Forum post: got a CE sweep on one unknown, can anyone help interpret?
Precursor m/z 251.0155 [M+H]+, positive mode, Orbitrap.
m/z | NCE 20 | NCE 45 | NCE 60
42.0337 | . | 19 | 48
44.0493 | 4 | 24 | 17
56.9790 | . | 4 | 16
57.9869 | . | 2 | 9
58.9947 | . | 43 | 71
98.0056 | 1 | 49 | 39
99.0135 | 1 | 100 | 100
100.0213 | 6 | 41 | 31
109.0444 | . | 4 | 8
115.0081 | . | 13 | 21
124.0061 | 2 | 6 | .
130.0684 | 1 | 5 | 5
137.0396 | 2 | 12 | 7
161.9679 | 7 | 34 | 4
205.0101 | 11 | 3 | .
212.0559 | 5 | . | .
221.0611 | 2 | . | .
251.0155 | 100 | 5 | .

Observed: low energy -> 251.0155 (C7H11N2O4S2+) base peak; high energy -> 99.0135 (C4H5NS+) base peak.
- Molecular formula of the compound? C7H10N2O4S2
- Suggested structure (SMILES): Cc1ncc(S(=O)(=O)N(C)CC(=O)O)s1
